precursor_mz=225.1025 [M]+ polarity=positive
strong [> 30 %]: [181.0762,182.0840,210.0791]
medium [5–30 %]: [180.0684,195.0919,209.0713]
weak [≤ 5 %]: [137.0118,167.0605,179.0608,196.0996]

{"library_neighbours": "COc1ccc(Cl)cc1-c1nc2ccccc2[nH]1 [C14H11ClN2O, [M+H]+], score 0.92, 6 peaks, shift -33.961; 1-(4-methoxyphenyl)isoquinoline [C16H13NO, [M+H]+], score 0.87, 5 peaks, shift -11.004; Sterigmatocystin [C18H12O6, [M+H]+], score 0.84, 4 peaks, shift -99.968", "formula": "C14H13N2O+", "fragments": "210.0791 C13H10N2O+; 209.0713 C13H9N2O+; 182.0840 C12H10N2+; 181.0762 C12H9N2+; 180.0684 C12H8N2+", "neutral_losses": "CH3 (a methyl radical) to 210.0791", "class": "Diazanaphthalenes / Benzodiazines", "smiles": "COc1cccc2c1nc1ccccc1[n+]2C", "name": "1-methoxy-5-methylphenazin-5-ium", "instrument": "Orbitrap ID-X", "collision_energy": "NCE 60%"}
